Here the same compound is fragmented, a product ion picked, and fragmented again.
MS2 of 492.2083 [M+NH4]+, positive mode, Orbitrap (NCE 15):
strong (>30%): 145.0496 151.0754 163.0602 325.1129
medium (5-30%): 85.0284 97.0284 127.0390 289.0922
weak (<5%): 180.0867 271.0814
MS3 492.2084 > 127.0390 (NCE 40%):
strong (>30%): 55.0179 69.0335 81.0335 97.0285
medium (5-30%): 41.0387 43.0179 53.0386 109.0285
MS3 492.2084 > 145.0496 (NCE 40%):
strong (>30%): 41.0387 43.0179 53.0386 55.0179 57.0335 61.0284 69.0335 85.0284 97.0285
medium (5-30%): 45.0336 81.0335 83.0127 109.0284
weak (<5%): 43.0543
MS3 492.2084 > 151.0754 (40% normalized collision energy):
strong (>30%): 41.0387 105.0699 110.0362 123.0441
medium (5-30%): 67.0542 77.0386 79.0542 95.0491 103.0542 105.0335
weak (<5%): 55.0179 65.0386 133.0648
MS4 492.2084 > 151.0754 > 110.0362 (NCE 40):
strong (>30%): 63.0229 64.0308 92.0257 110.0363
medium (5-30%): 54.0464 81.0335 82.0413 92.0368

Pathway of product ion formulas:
C21H34NO12+ -(C15H27NO9)-> C6H7O3+
C21H34NO12+ -(C15H25NO8)-> C6H9O4+
C21H34NO12+ -(C12H23NO10)-> C9H11O2+ -(C3H5)-> C6H6O2+
Formula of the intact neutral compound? C21H30O12
Biosynthesis-based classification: Shikimates and Phenylpropanoids / Phenylpropanoids (C6-C3)
Name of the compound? 3,4-Dihydroxyallylbenzene 3,4-di-O-glucoside
Structure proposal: c1cc(OC2OC(CO)C(O)C(O)C2O)c(OC2OC(CO)C(O)C(O)C2O)cc1CC=C
